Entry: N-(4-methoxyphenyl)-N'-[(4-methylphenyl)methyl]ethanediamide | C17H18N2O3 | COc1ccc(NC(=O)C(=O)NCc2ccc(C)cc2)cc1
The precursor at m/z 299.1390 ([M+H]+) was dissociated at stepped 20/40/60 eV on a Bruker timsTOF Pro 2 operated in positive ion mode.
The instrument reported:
strong (>30%): 105.070 [C8H9+] 162.056 [C9H8NO2+]
medium (5-30%): 77.039 [C6H5+] 132.045 [C8H6NO+] 179.080 207.079 208.079
